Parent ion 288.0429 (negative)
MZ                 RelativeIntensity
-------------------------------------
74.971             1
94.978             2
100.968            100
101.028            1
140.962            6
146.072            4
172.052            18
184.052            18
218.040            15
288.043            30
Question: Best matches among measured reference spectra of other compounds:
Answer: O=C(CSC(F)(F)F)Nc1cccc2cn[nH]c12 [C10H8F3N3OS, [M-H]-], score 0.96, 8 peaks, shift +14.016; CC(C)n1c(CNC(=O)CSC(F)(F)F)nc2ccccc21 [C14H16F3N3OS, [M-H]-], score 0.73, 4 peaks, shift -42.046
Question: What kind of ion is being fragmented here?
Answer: [M-H]-
Question: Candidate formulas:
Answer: C14H12NO4P (-0.8 ppm), C13H8FN3O4 (+1.0 ppm), C11H10F3N3OS (+1.8 ppm), C6H17ClN5O2PS (-9.5 ppm); 52 CHNOPSFCl formulas within 10 ppm
Question: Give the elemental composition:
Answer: C11H10F3N3OS
Question: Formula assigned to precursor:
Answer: C11H9F3N3OS-
Question: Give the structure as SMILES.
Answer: Cc1ccc(NC(=O)CSC(F)(F)F)c2[nH]ncc12
Question: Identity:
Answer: N-(4-methyl-1H-indazol-7-yl)-2-[(trifluoromethyl)sulfanyl]acetamide
Question: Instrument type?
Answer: Bruker timsTOF Pro 2
Question: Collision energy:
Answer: 20 eV
Question: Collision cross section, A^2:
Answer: 156.3
